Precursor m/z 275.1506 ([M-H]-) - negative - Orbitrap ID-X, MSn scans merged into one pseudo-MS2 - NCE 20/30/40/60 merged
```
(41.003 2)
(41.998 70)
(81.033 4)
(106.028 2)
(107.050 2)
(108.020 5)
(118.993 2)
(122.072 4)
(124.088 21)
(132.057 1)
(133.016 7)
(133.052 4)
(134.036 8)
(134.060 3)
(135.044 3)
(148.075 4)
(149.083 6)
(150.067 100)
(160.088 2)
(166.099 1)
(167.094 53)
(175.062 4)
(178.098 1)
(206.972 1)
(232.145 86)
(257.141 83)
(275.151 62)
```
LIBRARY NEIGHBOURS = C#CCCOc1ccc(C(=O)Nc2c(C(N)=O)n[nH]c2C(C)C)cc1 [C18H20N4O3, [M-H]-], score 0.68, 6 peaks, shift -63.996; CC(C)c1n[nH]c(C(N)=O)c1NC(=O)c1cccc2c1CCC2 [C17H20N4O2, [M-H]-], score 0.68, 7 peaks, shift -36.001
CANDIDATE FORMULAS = C9H21ClN8 (+0.4 ppm), C9H20F4N4O (+2.0 ppm), C13H24O6 (+2.1 ppm), C14H20N4O2 (-2.7 ppm); 5 CHNOPSFCl formulas within 5 ppm
FORMULA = C14H20N4O2
FRAGMENTS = 257.141 C14H17N4O-, 232.145 C13H18N3O-, 167.094 C7H11N4O-, 150.067 C7H8N3O-, 41.998 CNO-
DIAGNOSTIC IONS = 41.998 = cyanate
SMILES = CC#CCCCC(=O)Nc1c(C(N)=O)n[nH]c1C(C)C
